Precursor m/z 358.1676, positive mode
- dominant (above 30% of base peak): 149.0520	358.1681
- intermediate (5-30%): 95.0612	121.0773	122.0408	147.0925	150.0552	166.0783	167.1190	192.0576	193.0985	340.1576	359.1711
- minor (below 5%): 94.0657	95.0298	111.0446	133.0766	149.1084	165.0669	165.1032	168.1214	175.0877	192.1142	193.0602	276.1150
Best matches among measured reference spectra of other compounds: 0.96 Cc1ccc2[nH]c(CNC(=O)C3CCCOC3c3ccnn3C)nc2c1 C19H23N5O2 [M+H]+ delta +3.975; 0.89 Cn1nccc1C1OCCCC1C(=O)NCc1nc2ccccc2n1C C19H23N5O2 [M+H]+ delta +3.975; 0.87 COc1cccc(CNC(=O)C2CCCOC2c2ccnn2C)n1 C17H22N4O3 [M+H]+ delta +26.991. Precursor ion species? [M+H]+. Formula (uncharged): C18H20FN5O2. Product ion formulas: 340.1576 C18H19FN5O+, 193.0985 C10H13N2O2+, 192.0576 C9H7FN3O+, 166.0783 C8H9FN3+, 165.0669 C8H9N2O2+, 149.0520 C8H6FN2+, 133.0766 C8H9N2+, 111.0446 C6H7O2+. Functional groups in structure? amide, benzene ring, imidazole, pyrazole, aryl fluoride. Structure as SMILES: Cn1nccc1C1OCCCC1C(=O)NCc1nc2cc(F)ccc2[nH]1. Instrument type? Bruker timsTOF Pro 2. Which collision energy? stepped 20/40/60 eV. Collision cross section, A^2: 179.0.
